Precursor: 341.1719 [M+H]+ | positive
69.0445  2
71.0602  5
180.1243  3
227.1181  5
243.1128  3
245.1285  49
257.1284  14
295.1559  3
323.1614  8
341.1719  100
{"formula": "C17H20N6O2", "precursor_ion": "C17H21N6O2+", "smiles": "Cn1nnc(CN2CCC(c3c[nH]c4ccc(C(=O)O)cc34)CC2)n1", "instrument": "Orbitrap ID-X", "collision_energy": "20% (normalized)"}
